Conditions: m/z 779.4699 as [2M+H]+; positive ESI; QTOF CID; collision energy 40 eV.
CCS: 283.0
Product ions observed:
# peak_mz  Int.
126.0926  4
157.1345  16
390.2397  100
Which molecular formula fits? C21H31N3O4. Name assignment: 1-[2-(2,3-dihydro-1,4-benzodioxin-6-yl)-2-methylpropyl]-3-methyl-3-{4-oxa-1-azabicyclo[3.3.1]nonan-6-yl}urea. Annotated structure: CN(C(=O)NCC(C)(C)c1ccc2c(c1)OCCO2)C1CCN2CCOC1C2.
